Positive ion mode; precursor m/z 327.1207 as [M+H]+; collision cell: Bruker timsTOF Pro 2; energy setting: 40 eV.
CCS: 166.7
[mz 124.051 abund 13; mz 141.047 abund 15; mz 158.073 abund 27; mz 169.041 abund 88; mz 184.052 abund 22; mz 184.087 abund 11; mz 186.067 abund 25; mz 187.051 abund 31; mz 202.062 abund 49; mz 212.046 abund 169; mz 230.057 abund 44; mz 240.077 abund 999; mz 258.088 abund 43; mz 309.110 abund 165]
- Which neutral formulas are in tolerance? C12H23FN2O3S2 (0.0 ppm), C15H14N6O3 (+2.1 ppm), C10H14F4N6O2 (+6.1 ppm); 63 CHNOPSFCl formulas within 10 ppm
- Anyone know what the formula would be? C15H14N6O3
- Main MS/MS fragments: 309.110 C15H13N6O2+; 240.077 C13H10N3O2+; 212.046 C11H6N3O2+
- Mass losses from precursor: H2O (water) to 309.110
- What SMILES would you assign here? n1cncn1CCC(=O)Nc1cccc(-n2ccc(C(=O)O)n2)c1
